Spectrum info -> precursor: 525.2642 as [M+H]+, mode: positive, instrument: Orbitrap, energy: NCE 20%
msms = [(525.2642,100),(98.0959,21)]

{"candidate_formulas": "C27H36N6O3S (-0.1 ppm), C16H38F2N8O7S (+3.2 ppm), C25H33FN10S (-4.8 ppm); 152 CHNOPSFCl formulas within 5 ppm", "formula": "C27H36N6O3S", "fragments": "98.0959 C6H12N+", "class": "Benzenoids > Benzene and substituted derivatives > Benzenesulfonamides", "name": "Fedratinib", "smiles": "Cc1cnc(Nc2ccc(OCCN3CCCC3)cc2)nc1Nc1cccc(S(=O)(=O)NC(C)(C)C)c1"}
